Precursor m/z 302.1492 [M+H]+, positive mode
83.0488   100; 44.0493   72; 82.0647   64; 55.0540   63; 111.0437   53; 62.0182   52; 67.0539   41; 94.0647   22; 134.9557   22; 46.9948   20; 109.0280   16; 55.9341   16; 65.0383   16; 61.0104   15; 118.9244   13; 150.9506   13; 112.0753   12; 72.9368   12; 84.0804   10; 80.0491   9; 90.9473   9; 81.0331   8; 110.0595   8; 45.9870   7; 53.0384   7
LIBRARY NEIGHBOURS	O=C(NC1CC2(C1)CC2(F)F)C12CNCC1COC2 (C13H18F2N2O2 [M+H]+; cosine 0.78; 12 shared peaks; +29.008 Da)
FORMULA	C16H19N3O3
FRAGMENTS	83.0488 C5H7O+; 82.0647 C5H8N+; 67.0539 C5H7+; 55.0540 C4H7+; 44.0493 C2H6N+
SMILES	c1(-c2ccc(OCC)cc2)noc(C23CNCC2COC3)n1
INSTRUMENT	Orbitrap ID-X
COLLISION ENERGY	60% (normalized)
